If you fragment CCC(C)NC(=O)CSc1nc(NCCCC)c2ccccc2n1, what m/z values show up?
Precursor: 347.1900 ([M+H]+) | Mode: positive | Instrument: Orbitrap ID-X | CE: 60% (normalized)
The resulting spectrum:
BIG PEAKS (30-100%)	131.060 [C8H7N2+]; 190.043 [C9H8N3S+]
MID-SIZE PEAKS (5-30%)	218.038 [C10H8N3OS+]; 144.055 [C8H6N3+]
SMALL PEAKS (0-5%)	57.070 [C4H9+]; 177.036 [C8H7N3S+]; 146.071 [C8H8N3+]
